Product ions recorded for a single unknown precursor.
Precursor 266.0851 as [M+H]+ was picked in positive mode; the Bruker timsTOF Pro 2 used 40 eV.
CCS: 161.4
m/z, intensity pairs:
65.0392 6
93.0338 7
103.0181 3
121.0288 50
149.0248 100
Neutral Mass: 265.0773
Precursor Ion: C13H16NO3S+
Fragments: 149.0248 C8H5O3+; 121.0288 C7H5O2+; 93.0338 C6H5O+; 65.0392 C5H5+
Formula: C13H15NO3S
Rdbe: 7
Groups: carboxylic acid, amide, thioether, benzene ring
Smiles: c1cc(C(=O)N2CCCSCC2)ccc1C(=O)O
